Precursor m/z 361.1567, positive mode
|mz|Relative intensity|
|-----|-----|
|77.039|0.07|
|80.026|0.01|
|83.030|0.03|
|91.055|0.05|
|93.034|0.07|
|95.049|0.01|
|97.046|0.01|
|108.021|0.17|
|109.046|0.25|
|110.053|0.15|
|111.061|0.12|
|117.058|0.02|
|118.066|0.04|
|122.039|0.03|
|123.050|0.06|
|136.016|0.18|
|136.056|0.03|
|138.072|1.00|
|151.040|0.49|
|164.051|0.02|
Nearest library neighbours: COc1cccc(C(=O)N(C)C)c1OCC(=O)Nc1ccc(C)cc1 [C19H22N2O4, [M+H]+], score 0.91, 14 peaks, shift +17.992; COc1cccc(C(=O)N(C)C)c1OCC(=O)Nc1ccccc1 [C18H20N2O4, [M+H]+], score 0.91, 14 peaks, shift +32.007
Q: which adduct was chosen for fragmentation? [M+H]+
Molecular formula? C19H21FN2O4
Annotate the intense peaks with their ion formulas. 138.072 C8H9FN+; 110.053 C7H7F+; 109.046 C7H6F+
Write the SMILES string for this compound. C(=O)(c1cccc(OC)c1OCC(=O)Nc1ccc(C)c(F)c1)N(C)C
Which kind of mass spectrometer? Bruker timsTOF Pro 2
Collision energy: 60 eV
CCS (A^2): 186.1
